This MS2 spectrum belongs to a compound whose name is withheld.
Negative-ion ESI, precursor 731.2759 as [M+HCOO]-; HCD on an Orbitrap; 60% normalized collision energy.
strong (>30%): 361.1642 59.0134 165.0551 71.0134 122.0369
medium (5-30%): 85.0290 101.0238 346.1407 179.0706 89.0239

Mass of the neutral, [M+HCOO]- basis: 731.2759 - 44.9982 = 686.2777 Da
Of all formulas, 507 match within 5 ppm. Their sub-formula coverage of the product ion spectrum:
C38H48Cl2O7 0.0 ppm, 100%
C35H36F2N8O5 0.0 ppm, 100%
C26H47N4O15P +0.2 ppm, 100%
C32H46O16 -1.3 ppm, 100%
Candidate C32H46O16 preferred (-1.3 ppm, RDBE 10); candidates such as C38H48Cl2O7 achieve the same coverage only with more heteroatom kinds.
Can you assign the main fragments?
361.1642 C20H25O6-, loss of C13H22O12
346.1407 C19H22O6-, loss of C14H25O12
179.0706 C10H11O3-, loss of C23H36O15
122.0369 C7H6O2-, loss of C26H41O16
101.0238 C4H5O3-, loss of C29H42O15
89.0239 C3H5O3-, loss of C30H42O15
85.0290 C4H5O2-, loss of C29H42O16
71.0134 C3H3O2-, loss of C30H44O16
59.0134 C2H3O2-, loss of C31H44O16; acetate or sugar cross-ring ion
Assigned: Secoisolariciresinol diglucoside / C32H46O16 / c1(O)ccc(CC(COC2OC(CO)C(O)C(O)C2O)C(COC2OC(CO)C(O)C(O)C2O)Cc2ccc(O)c(OC)c2)cc1OC
